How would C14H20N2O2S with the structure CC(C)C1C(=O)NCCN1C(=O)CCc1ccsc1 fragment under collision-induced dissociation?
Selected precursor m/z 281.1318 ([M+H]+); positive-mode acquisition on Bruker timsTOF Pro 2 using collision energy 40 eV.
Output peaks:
72.045;0.021 (C3H6NO+), 72.081;0.041 (C4H10N+), 97.011;1.000 (C5H5S+), 98.097;0.051 (C6H12N+), 111.027;0.164 (C6H7S+), 115.123;0.035 (C6H15N2+), 138.038;0.222 (C7H8NS+), 182.064;0.573 (C9H12NOS+), 184.060;0.037
